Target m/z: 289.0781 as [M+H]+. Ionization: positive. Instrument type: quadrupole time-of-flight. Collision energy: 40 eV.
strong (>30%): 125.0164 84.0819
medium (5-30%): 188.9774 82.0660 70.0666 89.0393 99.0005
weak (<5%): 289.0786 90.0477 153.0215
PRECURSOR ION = C12H18ClN2O2S+
FRAGMENTS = 188.9774 C7H6ClO2S+; 125.0164 C5H5N2S+; 84.0819 C5H10N+
DIAGNOSTIC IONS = 70.0666 = pyrrolinium (proline/pyrrolidine immonium)
FORMULA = C12H17ClN2O2S
RDBE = 5
SMILES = Cc1cc(Cl)ccc1S(=O)(=O)NCC1CCCN1
